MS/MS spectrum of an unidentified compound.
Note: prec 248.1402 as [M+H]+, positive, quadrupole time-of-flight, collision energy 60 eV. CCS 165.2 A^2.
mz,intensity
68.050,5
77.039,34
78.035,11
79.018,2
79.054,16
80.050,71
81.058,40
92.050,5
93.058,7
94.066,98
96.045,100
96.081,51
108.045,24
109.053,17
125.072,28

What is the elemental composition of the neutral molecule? C13H17N3O2
Report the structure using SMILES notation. c1(O)cncc(CNC(=O)C23CCC2CNC3)c1
Name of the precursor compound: rac-(1R,5R)-N-[(5-hydroxypyridin-3-yl)methyl]-3-azabicyclo[3.2.0]heptane-1-carboxamide
